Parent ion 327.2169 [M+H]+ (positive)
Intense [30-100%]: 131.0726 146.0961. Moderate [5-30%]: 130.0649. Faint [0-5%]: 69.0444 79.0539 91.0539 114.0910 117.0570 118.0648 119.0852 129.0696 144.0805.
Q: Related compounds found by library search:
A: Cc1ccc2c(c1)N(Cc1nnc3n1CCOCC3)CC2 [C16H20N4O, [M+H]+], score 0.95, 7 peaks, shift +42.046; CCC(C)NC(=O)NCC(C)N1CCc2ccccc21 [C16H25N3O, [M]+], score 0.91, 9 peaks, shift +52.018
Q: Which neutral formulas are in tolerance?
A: C18H30O5 (+0.9 ppm), C12H23FN10 (+1.5 ppm), C16H32F2O2S (+1.6 ppm), C9H24F2N10O (-2.0 ppm), C19H26N4O (-3.2 ppm); 12 CHNOPSFCl formulas within 5 ppm
Q: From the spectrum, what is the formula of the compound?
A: C19H26N4O
Q: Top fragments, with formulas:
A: 146.0961 C10H12N+; 131.0726 C9H9N+; 130.0649 C9H8N+
Q: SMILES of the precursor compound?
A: OC1CC(Cn2ccnc2)CC1NCc1cccc2c1NCCC2
Q: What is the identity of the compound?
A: rac-(1R,2R)-4-[(1H-imidazol-1-yl)methyl]-2-{[(1,2,3,4-tetrahydroquinolin-8-yl)methyl]amino}cyclopentan-1-ol
Q: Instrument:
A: Orbitrap ID-X
Q: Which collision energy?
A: NCE 60%
